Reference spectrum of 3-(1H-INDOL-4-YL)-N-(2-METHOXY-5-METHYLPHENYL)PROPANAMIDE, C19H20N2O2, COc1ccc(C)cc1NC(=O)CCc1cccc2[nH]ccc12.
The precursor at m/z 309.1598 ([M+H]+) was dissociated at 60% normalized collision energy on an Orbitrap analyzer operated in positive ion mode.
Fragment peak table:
123.0675:22 130.0648:100 138.0910:14 144.0805:6 172.0756:4
